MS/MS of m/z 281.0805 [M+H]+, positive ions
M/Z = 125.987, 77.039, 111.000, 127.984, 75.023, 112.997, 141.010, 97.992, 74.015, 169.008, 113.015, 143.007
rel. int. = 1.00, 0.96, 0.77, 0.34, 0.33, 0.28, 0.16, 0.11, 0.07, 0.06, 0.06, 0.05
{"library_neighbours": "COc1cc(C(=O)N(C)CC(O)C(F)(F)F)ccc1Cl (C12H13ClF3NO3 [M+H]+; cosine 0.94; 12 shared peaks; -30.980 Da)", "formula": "C12H13ClN4O2", "fragments": "111.000 C6H4Cl+; 77.039 C6H5+; 75.023 C6H3+", "rdbe": "8", "groups": "amide; methoxy; benzene ring; aryl chloride", "smiles": "c1cc(C(=O)Nc2nc(C)nn2C)cc(OC)c1Cl", "name": "4-chloro-N-(1,3-dimethyl-1H-1,2,4-triazol-5-yl)-3-methoxybenzamide", "instrument": "Bruker timsTOF Pro 2", "collision_energy": "60 eV", "ccs": "164.0"}
